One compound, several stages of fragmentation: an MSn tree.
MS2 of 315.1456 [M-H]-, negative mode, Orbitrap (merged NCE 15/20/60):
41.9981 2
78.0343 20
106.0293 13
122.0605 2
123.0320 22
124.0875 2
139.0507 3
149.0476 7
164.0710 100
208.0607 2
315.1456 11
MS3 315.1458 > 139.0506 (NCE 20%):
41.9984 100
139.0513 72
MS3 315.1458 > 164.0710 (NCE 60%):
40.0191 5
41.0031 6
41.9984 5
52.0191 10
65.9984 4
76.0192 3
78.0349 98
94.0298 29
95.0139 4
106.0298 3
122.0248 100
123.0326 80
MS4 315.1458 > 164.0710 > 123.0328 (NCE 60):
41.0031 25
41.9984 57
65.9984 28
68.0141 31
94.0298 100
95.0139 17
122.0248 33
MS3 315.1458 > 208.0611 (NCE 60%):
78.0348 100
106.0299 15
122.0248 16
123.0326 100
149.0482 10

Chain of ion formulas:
C16H19N4O3- -(C10H12N2O)-> C6H7N2O2-
C16H19N4O3- -(C7H9N3O)-> C9H10NO2- -(C3H5)-> C6H5NO2-
Formula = C16H20N4O3
Smiles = CCc1nn(C)cc1NC(=O)Nc1ccc2c(c1)OC(C)(C)O2
